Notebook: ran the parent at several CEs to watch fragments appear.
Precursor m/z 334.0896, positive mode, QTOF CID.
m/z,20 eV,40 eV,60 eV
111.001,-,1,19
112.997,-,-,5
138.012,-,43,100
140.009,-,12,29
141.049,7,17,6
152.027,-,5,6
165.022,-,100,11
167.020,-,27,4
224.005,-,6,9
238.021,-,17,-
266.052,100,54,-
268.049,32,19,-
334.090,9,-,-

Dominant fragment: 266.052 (C12H13ClN3S+) at low energy, 138.012 (C5H4N3S+) at high energy.
Ion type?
[M+H]+
Main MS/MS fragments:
266.052 C12H13ClN3S+; 238.021 C10H9ClN3S+; 141.049 C6H9N2S+; 138.012 C5H4N3S+; 111.001 C4H3N2S+
Assigned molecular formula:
C15H16ClN5S
Structural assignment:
Cn1c(SCCCn2ccnc2)nnc1-c1cccc(Cl)c1
